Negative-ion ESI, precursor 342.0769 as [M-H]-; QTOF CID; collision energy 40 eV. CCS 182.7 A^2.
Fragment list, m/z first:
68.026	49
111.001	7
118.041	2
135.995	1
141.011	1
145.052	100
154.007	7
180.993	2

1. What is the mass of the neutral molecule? 343.0836
2. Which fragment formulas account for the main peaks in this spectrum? 154.007 C7H5ClNO-; 145.052 C7H5N4-; 111.001 C6H4Cl-; 68.026 C2H2N3-
3. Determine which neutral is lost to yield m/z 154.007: C9H8N4O
4. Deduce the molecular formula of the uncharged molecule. C16H14ClN5O2
5. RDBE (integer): 12
6. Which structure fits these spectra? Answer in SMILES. C(NC(=O)c1ccnc(-n2cncn2)c1)c1cc(Cl)ccc1OC
